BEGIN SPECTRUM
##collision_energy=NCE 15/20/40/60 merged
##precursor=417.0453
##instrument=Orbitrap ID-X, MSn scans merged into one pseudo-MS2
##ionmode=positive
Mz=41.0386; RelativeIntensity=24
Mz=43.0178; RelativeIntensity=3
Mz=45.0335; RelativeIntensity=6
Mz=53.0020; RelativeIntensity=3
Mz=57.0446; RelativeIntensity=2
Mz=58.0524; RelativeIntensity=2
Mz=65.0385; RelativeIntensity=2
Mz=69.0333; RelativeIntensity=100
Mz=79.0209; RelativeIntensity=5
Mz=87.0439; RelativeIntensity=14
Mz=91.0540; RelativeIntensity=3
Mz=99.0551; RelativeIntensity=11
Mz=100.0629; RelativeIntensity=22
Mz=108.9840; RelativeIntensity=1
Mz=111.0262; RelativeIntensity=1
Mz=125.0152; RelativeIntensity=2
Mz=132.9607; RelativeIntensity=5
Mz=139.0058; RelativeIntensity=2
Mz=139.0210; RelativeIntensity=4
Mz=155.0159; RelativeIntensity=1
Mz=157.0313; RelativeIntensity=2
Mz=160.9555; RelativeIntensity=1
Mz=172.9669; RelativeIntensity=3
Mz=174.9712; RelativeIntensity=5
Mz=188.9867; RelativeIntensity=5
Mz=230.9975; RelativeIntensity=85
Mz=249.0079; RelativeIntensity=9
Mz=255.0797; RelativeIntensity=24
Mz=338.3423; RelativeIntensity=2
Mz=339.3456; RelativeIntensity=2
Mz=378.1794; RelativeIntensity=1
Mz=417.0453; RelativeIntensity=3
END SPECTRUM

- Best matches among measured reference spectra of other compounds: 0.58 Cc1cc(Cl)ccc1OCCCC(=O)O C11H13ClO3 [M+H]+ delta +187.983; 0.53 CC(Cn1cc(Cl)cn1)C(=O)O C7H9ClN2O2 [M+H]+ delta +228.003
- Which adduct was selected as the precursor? [M+H]+
- Candidate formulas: C19H11F3N4S2 (+0.7 ppm), C11H21ClF3N2O3PS2 (+2.0 ppm), C14H21ClO8S2 (+3.3 ppm), C17H18Cl2N2O4S (+3.8 ppm), C18H8ClF3N6O (-4.8 ppm); 153 CHNOPSFCl formulas within 5 ppm
- Formula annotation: C17H18Cl2N2O4S
- Fragment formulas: 255.0797 C11H15N2O3S+; 230.9975 C10H9Cl2O2+; 100.0629 C4H8N2O+; 69.0333 C4H5O+; 41.0386 C3H5+
- Structure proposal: Cc1ccc(S(=O)(=O)NNC(=O)CCCOc2ccc(Cl)cc2Cl)cc1
